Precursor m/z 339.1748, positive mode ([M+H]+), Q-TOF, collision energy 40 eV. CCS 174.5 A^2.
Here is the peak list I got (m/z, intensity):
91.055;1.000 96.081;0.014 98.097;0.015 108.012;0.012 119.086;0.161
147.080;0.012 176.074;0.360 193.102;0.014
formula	C17H26N2O3S
groups	amide, sulfonamide, benzene ring, piperidine
smiles	CC(Cc1ccccc1)C(=O)NCC1CCN(S(C)(=O)=O)CC1
